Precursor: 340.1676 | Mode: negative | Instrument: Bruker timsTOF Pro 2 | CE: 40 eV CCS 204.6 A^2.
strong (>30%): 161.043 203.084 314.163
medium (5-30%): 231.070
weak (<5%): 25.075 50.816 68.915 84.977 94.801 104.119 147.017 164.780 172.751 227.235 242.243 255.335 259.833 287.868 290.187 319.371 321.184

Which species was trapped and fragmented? [M-H]-
Fragment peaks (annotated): 314.163 C18H22N2O3-; 203.084 C11H11N2O2-
Fragment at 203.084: C11H11N2O2-
Neutral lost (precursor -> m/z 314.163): CN
Predicted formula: C19H23N3O3
Q: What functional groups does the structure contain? amide, phenol, nitrile, benzene ring, piperazine
What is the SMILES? C(=O)(c1cccc(O)c1)N1CCN(C(=O)C2(C#N)CCCCC2)CC1
